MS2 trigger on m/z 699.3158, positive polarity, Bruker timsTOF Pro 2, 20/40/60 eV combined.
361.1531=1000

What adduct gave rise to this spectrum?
[2M+Na]+
Give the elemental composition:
C20H22N2O3
Report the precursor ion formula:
C40H44N4NaO6+
